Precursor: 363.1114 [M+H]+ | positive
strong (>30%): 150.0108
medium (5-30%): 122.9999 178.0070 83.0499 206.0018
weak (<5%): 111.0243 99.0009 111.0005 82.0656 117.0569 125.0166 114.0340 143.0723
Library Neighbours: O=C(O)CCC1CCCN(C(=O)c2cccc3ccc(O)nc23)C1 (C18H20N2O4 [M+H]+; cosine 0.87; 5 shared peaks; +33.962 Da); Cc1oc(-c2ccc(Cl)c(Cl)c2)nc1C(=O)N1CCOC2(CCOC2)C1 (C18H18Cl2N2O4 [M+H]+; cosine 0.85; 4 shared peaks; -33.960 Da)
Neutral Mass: 362.1033
Candidate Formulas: C18H19ClN2O4 (+2.2 ppm), C11H21F3N4O2S2 (-4.6 ppm), C12H19F4N2O4P (+6.3 ppm); 115 CHNOPSFCl formulas within 10 ppm
Formula: C18H19ClN2O4
Rdbe: 10
Name: 9-[2-(2-chlorophenyl)-1,3-oxazole-4-carbonyl]-7-methyl-2,6-dioxa-9-azaspiro[4.5]decane
Smiles: N1(C(=O)c2coc(-c3ccccc3Cl)n2)CC(C)OC2(CCOC2)C1
Instrument: Bruker timsTOF Pro 2
Collision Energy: 60 eV
Ccs: 259.9
